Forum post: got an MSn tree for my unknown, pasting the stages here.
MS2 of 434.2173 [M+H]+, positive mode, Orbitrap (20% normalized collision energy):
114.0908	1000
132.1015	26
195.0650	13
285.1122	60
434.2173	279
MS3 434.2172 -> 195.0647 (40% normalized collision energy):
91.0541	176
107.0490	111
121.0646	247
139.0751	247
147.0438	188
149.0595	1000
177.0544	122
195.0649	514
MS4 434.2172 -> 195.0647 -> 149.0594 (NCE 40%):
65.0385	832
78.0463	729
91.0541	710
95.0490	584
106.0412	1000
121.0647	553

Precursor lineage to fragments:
C23H32NO7+ -(C13H21NO3)-> C10H11O4+ -(CH2O2)-> C9H9O2+
FORMULA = C23H31NO7
CLASS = Organoheterocyclic compounds > Isocoumarans > Isobenzofuranones
SMILES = COc1c(C)c2c(c(O)c1CC=C(C)CCC(=O)OCCN1CCOCC1)C(=O)OC2
NAME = mycophenolate mofetil
